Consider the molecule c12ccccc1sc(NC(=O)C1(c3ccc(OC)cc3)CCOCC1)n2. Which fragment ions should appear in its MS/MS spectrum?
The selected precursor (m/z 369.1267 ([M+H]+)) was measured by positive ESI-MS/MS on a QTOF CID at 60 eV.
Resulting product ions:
m/z 77.0392 / 5, 79.0548 / 4, 91.0546 / 15, 103.0547 / 7, 105.0703 / 13, 107.0496 / 4, 115.0549 / 6, 118.0416 / 7, 121.0653 / 34, 133.0651 / 100, 135.0808 / 25, 146.0729 / 7, 147.0809 / 15, 151.0330 / 7, 158.0728 / 8, 161.0965 / 8
Ion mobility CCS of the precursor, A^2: 190.6
